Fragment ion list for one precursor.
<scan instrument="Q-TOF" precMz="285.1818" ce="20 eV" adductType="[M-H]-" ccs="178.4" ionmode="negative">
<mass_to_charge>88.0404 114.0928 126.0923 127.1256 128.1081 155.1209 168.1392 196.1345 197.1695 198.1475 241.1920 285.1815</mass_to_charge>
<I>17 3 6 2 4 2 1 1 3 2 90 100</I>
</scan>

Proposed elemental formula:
C14H26N2O4
SMILES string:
CC1CN(C(C(=O)N(C)CC(=O)O)C(C)C)CC(C)O1
Compound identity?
2-[2-(2,6-dimethylmorpholin-4-yl)-N,3-dimethylbutanamido]acetic acid
